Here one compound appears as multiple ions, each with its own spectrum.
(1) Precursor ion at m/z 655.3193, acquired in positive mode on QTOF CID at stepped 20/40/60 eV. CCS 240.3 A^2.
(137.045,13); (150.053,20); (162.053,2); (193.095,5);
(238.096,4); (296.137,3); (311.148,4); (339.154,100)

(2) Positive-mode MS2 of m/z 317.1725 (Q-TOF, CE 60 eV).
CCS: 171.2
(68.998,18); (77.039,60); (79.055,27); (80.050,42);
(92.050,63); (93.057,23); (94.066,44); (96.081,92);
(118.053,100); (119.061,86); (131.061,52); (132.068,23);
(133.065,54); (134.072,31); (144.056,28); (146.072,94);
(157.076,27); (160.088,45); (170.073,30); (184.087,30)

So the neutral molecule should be 316.1650 from 655.3193 as [2M+Na]+, 316.1652 from 317.1725 as [M+H]+.
1. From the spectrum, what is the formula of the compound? C15H20N6O2
2. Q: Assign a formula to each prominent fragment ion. from the [M+H]+ precursor, 96.081 C6H10N+, 94.066 C6H8N+, 92.050 C6H6N+, 80.050 C5H6N+, 77.039 C6H5+
3. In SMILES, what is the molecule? CNC(=O)CC1(O)CCCN(c2nnnn2-c2ccccc2)C1
4. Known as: 2-[3-hydroxy-1-(1-phenyl-1H-1,2,3,4-tetrazol-5-yl)piperidin-3-yl]-N-methylacetamide
